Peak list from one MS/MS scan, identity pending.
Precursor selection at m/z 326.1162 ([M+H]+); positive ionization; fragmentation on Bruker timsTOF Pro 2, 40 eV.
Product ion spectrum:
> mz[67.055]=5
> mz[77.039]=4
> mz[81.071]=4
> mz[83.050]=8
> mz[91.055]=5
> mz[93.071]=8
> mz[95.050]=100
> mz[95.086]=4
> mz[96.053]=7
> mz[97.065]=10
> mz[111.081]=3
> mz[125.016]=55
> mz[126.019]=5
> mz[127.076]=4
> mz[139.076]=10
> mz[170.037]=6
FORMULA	C16H20ClNO4
SMILES	O=C(Cc1ccccc1Cl)NCC(C(=O)O)C1CCOCC1
